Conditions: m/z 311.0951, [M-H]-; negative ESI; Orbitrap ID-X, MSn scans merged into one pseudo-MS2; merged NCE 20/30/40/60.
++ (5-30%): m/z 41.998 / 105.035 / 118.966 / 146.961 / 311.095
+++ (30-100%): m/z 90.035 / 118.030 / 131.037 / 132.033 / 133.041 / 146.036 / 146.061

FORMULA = C16H13FN4O2
GROUPS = amide; benzene ring; aryl fluoride
SMILES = CC(C(=O)Nc1ccc(F)cc1)n1nnc2ccccc2c1=O
